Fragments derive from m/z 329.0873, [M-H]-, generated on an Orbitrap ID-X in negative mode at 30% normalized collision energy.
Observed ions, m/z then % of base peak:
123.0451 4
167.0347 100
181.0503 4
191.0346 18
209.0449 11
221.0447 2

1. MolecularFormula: C14H18O9
2. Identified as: Phloracetophenone 4'-O-glucoside
3. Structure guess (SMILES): CC(=O)c1c(O)cc(OC2OC(CO)C(O)C(O)C2O)cc1O
4. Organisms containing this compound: Rhododendron ferrugineum, Bursera simaruba
